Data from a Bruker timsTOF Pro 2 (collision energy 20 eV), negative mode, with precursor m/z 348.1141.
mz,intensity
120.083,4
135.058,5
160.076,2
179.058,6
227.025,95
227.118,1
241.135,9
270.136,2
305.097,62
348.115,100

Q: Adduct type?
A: [M-H]-
Q: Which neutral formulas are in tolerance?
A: C8H25ClN7O2PS (-0.8 ppm), C15H19N5O3S (+1.5 ppm), C15H22ClF2N3S (+6.5 ppm), C14H24Cl2F3NO (+7.7 ppm), C12H23N5O3S2 (-8.2 ppm); 78 CHNOPSFCl formulas within 10 ppm
Q: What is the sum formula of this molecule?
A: C15H19N5O3S
Q: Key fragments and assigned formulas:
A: 120.083 C8H10N-
Q: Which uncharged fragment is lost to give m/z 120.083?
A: C7H8N4O3S
Q: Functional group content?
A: amide, sulfone, benzene ring
Q: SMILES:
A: CCN(C(=O)CS(=O)(=O)Cc1nnnn1C1CC1)c1ccccc1
